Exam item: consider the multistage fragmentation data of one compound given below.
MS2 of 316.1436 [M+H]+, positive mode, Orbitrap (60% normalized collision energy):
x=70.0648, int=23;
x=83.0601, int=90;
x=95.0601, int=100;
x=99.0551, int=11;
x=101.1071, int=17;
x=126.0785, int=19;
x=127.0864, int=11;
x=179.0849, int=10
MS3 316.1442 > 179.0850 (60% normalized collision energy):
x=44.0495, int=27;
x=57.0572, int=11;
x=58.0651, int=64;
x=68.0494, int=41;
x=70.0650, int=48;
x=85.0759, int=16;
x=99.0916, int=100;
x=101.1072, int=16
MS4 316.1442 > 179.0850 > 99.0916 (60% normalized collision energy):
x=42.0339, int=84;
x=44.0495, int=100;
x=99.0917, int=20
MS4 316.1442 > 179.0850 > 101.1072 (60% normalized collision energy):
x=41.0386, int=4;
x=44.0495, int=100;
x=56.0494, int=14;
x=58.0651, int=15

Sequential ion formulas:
C12H22N5O3S+ -(C6H7N3O)-> C6H15N2O2S+ -(CH4O2S)-> C5H11N2+
C12H22N5O3S+ -(C6H7N3O)-> C6H15N2O2S+ -(CH2O2S)-> C5H13N2+
formula	C12H21N5O3S
smiles	Cc1[nH]ncc1CNC(=O)N1CCCN(S(C)(=O)=O)CC1
name	4-methanesulfonyl-N-[(3-methyl-1H-pyrazol-4-yl)methyl]-1,4-diazepane-1-carboxamide
